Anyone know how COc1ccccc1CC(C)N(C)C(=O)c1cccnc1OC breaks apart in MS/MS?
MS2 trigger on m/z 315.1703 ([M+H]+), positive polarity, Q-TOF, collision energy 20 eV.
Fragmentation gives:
high [>30%] | 121.0651 [C8H9O+], 149.0967 [C10H13O+]
mid [5-30%] | 136.0400 [C7H6NO2+], 167.0822 [C8H11N2O2+], 315.1711 [C18H23N2O3+]
low [<5%] | 91.0548 [C7H7+], 135.0808 [C9H11O+]
Collision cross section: 165.9
